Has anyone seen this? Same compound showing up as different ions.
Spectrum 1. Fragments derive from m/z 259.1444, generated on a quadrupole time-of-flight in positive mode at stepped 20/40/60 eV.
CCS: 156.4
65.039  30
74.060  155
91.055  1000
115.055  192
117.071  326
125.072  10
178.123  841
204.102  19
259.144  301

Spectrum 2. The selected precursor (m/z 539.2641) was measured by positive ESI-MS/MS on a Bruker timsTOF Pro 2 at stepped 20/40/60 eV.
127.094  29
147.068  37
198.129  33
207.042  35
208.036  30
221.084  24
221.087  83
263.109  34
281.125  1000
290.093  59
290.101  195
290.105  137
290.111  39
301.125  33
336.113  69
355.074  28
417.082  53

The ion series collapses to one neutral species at 258.1371 from 259.1444 as [M+H]+, 258.1374 from 539.2641 as [2M+Na]+.
Anyone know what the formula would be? C15H18N2O2
What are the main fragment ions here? from the [M+H]+ precursor, 178.123 C11H16NO+, 117.071 C9H9+, 115.055 C9H7+, 91.055 C7H7+, 74.060 C3H8NO+
Structure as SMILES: C#CCNC(=O)N1CCOC(Cc2ccccc2)C1
